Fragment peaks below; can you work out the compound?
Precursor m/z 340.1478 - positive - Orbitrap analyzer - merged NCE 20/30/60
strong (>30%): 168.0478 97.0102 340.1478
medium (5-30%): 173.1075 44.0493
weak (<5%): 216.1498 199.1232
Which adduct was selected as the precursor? [M+H]+. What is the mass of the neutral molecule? 339.1405. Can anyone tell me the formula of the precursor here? C19H22N3OS+. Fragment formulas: 216.1498 C13H18N3+; 173.1075 C11H13N2+; 168.0478 C8H10NOS+; 97.0102 C5H5S+; 44.0493 C2H6N+. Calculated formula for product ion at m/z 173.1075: C11H13N2+. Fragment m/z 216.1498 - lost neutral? C6H4OS. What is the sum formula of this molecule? C19H21N3OS. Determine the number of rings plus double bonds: 11. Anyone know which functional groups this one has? amide, benzene ring, thiophene, pyrazole. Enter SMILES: c1csc(CC(=O)NCCn2nc(C)c(-c3ccccc3)c2C)c1.
